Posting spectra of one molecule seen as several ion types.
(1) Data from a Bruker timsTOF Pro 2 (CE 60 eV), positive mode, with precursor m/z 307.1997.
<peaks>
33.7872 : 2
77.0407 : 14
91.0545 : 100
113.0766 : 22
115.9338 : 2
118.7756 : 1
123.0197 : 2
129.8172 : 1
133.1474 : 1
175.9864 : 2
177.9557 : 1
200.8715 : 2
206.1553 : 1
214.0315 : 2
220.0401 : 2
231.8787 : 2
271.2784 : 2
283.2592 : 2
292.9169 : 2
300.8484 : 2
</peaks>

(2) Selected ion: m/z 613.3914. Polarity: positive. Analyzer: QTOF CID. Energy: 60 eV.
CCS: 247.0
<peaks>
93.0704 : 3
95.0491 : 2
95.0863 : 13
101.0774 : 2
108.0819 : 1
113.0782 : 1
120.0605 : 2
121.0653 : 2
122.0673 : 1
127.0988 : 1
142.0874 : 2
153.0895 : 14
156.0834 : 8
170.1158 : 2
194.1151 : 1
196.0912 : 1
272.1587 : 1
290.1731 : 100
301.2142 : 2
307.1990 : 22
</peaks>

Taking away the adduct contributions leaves 306.1924 from 307.1997 as [M+H]+; 306.1921 from 613.3914 as [2M+H]+.
formula: C15H25F3N2O
fragments: from the [M+H]+ precursor, 113.0766 C7H10F+, 91.0545 C7H7+
smiles: CCC(CC)(CNC(=O)C1CC2CC(N)C2C1)C(F)(F)F
